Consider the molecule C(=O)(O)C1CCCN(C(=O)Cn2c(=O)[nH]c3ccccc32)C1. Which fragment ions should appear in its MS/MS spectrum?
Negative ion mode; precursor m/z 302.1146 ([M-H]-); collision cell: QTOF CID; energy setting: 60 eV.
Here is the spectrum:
Minor [0-5%] | 147.056 [C8H7N2O-]
Moderate [5-30%] | 133.040 [C7H5N2O-] 132.032 [C7H4N2O-] 128.071 [C6H10NO2-]
Major [30-100%] | 145.041 [C8H5N2O-] 117.045 [C7H5N2-]
